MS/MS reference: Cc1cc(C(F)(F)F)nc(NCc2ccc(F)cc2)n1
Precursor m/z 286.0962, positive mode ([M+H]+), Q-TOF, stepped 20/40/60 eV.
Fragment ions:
> 30 %: 109.045 [C7H6F+] 286.097 [C13H12F4N3+]. 5–30 %: 83.030 190.059 [C7H7F3N3+] 266.091 [C13H11F3N3+].
